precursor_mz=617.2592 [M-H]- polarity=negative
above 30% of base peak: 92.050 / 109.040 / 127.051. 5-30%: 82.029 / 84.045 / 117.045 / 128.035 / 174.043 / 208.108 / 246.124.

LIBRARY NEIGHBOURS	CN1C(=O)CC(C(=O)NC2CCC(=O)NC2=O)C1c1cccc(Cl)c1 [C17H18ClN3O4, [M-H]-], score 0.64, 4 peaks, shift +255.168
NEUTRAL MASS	618.2690
FORMULA	C33H38N4O8
SMILES	O=C(CCC(NC(=O)OCc1ccccc1)C(=O)O)NCCCCC(NC(=O)OCc1ccccc1)C(=O)Nc1ccccc1
INSTRUMENT	Orbitrap ID-X
COLLISION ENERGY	NCE 60%
